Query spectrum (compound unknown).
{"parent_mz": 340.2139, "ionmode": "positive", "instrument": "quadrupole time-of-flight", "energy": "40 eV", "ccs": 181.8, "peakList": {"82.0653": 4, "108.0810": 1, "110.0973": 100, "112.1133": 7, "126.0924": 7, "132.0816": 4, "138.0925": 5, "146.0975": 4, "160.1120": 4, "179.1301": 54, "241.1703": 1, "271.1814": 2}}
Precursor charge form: [M+H]+. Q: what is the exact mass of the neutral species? 339.2059. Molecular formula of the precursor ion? C19H26N5O+. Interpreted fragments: 179.1301 C9H15N4+, 138.0925 C8H12NO+, 126.0924 C7H12NO+, 112.1133 C7H14N+, 110.0973 C7H12N+. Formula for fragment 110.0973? C7H12N+. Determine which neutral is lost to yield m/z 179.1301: C10H11NO. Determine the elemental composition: C19H25N5O. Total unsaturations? 10. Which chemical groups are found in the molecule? amide, tertiary amine, benzene ring, pyrrolidine. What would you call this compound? 1-(1,2,3,4-tetrahydroisoquinolin-2-yl)-2-{2-[(1H-1,2,4-triazol-1-yl)methyl]pyrrolidin-1-yl}propan-1-one. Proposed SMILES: CC(C(=O)N1CCc2ccccc2C1)N1CCCC1Cn1cncn1.
